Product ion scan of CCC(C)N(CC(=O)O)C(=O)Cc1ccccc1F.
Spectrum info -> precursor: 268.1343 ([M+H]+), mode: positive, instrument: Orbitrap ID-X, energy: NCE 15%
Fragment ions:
132.1015 100 C6H14NO2+
76.0390 18 C2H6NO2+
268.1345 11 C14H19FNO3+
86.0961 10 C5H12N+
109.0445 10 C7H6F+
212.0716 6 C10H11FNO3+
